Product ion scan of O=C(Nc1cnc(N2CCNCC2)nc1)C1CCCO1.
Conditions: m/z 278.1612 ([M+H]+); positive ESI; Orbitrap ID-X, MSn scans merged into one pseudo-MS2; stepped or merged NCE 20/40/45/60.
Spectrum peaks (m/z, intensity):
67.0290	6
69.0446	5
71.0491	7
110.0712	17
121.0395	6
136.0505	9
137.0821	65
161.0821	9
163.0613	74
207.1240	97
235.1189	89
278.1610	100
